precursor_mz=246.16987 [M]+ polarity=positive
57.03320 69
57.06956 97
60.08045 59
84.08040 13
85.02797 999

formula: C12H24NO4+
diagnostic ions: 85.02797 = acylcarnitine marker, 60.08045 = protonated trimethylamine, 57.06956 = butyl cation
np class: Fatty acids > Fatty esters > Fatty acyl carnitines
name: isovaleryl-l-carnitine
smiles: CC(C)CC(=O)OC(CC(=O)O)C[N+](C)(C)C
instrument: Orbitrap ID-X
collision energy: NCE 60%
